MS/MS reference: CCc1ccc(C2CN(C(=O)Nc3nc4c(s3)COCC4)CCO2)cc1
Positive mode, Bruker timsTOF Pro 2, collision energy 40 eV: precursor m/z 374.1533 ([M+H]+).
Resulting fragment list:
**HIGH (30-100%)** 153.012 [C6H5N2OS+]; 183.023; 192.139 [C12H18NO+]
**MID (5-30%)** 70.029 [C3H4NO+]; 131.086 [C10H11+]; 147.105 [C10H13N+]; 185.019; 218.118 [C13H16NO2+]
CCS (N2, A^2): 193.9
